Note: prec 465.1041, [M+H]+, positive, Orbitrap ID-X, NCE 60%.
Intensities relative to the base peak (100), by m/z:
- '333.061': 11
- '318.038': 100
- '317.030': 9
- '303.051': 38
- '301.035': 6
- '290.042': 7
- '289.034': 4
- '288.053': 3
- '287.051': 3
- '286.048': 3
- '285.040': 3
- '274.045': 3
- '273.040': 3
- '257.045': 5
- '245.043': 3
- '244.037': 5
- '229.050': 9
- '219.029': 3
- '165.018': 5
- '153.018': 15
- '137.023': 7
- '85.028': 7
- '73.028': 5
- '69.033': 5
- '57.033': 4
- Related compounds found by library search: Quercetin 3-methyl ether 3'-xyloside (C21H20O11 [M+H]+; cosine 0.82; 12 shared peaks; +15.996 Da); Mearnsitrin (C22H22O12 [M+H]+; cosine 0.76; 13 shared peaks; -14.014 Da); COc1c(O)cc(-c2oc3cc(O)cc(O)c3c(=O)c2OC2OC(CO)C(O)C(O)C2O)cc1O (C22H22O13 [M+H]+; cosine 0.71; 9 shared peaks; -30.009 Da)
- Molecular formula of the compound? C21H20O12
- Fragment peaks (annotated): 333.061 C16H13O8+; 303.051 C15H11O7+; 301.035 C15H9O7+; 257.045 C14H9O5+; 153.018 C7H5O4+; 137.023 C7H5O3+; 85.028 C4H5O2+; 69.033 C4H5O+
- Which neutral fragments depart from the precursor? C5H8O4 (an anhydropentose) to 333.061; C6H10O5 (an anhydrohexose) to 303.051
- Any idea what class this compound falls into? Flavonoid glycosides
- Natural-product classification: Shikimates and Phenylpropanoids; Flavonoids; Flavonols
- Any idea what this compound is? quercetin-3'-glucoside
- Give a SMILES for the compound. O=c1c(O)c(-c2ccc(O)c(OC3OC(CO)C(O)C(O)C3O)c2)oc2cc(O)cc(O)c12
- Known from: Gossypium hirsutum, Gossypium arboreum
